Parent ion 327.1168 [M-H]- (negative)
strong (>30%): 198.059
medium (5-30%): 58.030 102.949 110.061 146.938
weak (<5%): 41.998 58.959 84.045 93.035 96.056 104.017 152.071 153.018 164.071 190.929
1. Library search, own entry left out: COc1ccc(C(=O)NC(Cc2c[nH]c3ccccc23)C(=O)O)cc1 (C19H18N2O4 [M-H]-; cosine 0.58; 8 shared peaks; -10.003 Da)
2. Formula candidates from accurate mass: C17H22ClFO3 (-0.2 ppm), C18H20N2O2S (-1.4 ppm), C16H14F2N6 (-2.2 ppm), C19H21O3P (+3.8 ppm), C13H23F3N2S2 (-4.3 ppm); 28 CHNOPSFCl formulas within 5 ppm
3. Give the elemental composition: C18H20N2O2S
4. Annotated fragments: 198.059 C9H12NO2S-, 152.071 C8H10NO2-, 110.061 C6H8NO-, 93.035 C6H5O-, 58.030 C2H4NO-
5. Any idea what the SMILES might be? Cc1ccc(CNC(=O)CCSCc2c[nH]c3ccccc23)o1
6. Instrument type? Orbitrap ID-X
7. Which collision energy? stepped or merged NCE 20/30/60
